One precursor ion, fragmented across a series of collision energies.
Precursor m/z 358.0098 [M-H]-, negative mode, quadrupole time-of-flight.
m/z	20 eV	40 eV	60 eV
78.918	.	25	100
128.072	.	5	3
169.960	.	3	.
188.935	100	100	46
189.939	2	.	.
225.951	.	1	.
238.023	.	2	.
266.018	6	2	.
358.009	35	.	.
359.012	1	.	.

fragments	78.918 Br-
formula	C14H15BrFNO4
smiles	O=C(O)C1CCCN(C(=O)COc2ccc(Br)cc2F)C1
